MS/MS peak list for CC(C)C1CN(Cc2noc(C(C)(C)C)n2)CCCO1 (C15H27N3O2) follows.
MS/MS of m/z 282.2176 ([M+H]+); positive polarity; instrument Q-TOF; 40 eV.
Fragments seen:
(70.0657) 4.2
(84.0804) 4.1
(95.0857) 3.5
(96.0820) 2.8
(100.0760) 59.8
(100.1118) 3.4
(112.1124) 100.0
(114.0917) 5.9
(114.1280) 16.6
(126.0916) 4.9
(128.1070) 32.6
(156.1386) 93.6
(182.1292) 8.7
CCS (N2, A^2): 170.4
